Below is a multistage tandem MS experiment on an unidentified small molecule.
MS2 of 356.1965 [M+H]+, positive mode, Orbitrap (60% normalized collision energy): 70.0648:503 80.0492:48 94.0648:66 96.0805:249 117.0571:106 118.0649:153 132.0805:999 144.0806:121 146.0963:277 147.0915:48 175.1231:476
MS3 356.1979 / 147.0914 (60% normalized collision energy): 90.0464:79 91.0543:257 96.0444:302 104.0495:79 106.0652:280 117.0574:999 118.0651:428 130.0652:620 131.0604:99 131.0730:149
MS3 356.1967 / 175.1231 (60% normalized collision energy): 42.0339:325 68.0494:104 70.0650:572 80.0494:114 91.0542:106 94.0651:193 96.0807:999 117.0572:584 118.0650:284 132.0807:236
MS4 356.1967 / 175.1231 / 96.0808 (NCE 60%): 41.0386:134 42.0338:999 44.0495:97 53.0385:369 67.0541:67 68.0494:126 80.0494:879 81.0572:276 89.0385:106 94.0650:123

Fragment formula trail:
C20H26N3O3+, minus C11H15NO3 gives C9H11N2+
C20H26N3O3+, minus C9H11NO3 gives C11H15N2+, minus C5H5N gives C6H10N+
FORMULA	C20H25N3O3
SMILES	C1CC(c2ccccn2)CCN1CC(=O)Nc1ccc(OC)c(OC)c1
